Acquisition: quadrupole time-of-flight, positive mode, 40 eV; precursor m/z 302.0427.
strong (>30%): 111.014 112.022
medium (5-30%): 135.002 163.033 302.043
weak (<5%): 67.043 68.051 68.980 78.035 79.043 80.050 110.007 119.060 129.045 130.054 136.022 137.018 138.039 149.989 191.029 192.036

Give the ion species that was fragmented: [M+H]+. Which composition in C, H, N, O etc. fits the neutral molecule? C14H11N3OS2. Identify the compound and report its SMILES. N#Cc1ccsc1N1CCC(Sc2ccncc2)C1=O.
